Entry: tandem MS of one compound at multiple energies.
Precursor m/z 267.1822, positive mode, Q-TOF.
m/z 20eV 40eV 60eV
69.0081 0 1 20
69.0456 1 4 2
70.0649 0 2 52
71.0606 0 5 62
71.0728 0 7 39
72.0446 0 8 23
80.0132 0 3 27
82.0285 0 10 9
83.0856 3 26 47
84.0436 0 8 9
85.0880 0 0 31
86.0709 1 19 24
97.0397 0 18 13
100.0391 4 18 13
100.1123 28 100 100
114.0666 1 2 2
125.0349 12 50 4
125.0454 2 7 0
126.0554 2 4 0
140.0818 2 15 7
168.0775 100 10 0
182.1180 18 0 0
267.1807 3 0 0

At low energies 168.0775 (C7H10N3O2+) dominates the spectrum; 100.1123 (C6H14N+) does so at high energies.
Q: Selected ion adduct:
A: [M+H]+
Q: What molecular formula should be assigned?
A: C13H22N4O2
Q: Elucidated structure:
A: CC(C)C1(NC(=O)CCc2nc(N(C)C)no2)CC1
